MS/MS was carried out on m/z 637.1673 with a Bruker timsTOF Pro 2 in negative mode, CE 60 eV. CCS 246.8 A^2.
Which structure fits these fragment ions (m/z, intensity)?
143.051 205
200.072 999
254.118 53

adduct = [2M-H]-
precursor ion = C32H33N2O8S2-
formula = C16H17NO4S
smiles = CN(C(=O)c1cc2ccccc2cc1O)C1CCS(=O)(=O)C1
name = N-(1,1-dioxo-1lambda6-thiolan-3-yl)-3-hydroxy-N-methylnaphthalene-2-carboxamide
